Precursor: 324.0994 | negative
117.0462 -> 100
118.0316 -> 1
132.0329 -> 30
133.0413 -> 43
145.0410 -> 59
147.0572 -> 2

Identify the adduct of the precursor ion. [M-H]-
Which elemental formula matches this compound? C17H15N3O4
Fragment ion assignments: 145.0410 C8H5N2O-, 133.0413 C7H5N2O-, 132.0329 C7H4N2O-, 117.0462 C7H5N2-
Total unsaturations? 12
Compound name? 4-{[2-(2-oxo-2,3-dihydro-1H-1,3-benzodiazol-1-yl)acetamido]methyl}benzoic acid
Connectivity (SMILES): n1(CC(=O)NCc2ccc(C(=O)O)cc2)c(=O)[nH]c2ccccc21
Which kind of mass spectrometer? Bruker timsTOF Pro 2
Energy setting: 60 eV
Collision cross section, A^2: 165.4
